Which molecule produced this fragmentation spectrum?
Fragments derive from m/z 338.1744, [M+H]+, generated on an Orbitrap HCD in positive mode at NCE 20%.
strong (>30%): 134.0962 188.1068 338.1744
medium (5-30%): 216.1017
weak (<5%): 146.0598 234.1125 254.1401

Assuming [M+H]+, what neutral mass results? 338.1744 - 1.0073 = 337.1671 Da.
Considering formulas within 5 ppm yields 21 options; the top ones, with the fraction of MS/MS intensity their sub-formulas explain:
C16H24ClN5O +0.6 ppm, 94%
C11H21F2N7O3 -0.8 ppm, 94%
C15H24N5O2P +1.1 ppm, 94%
C21H23NO3 -2.0 ppm, 97%
C14H20FN7O2 +2.6 ppm, 94%
C21H23NO3 was retained as the molecular formula: -2.0 ppm, RDBE 11, best fragment agreement.
With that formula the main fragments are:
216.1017 C13H14NO2+, loss of C8H10O
188.1068 C12H14NO+, loss of C9H10O2
134.0962 C9H12N+, loss of C12H12O3
In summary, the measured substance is Cc1ccc(OC(=O)C2CC(=O)N(c3ccc(C)c(C)c3)C2)cc1C, of composition C21H23NO3.
